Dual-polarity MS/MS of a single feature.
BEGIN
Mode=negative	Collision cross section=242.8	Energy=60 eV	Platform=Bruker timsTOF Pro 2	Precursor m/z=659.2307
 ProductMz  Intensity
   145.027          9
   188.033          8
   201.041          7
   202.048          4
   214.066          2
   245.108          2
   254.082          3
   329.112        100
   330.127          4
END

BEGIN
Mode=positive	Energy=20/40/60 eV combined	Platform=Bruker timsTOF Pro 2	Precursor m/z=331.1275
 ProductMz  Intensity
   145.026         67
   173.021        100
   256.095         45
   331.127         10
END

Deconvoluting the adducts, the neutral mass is 330.1190 from 659.2307 as [2M-H]-; 330.1202 from 331.1275 as [M+H]+.
- Which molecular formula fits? C15H17F3N2O3
- For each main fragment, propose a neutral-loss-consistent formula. from the [M+H]+ precursor, 256.095 C13H13F3NO+, 173.021 C8H4F3O+, 145.026 C7H4F3+
- Structure, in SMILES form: CC1(NCC(=O)O)CCN(C(=O)c2cccc(C(F)(F)F)c2)C1
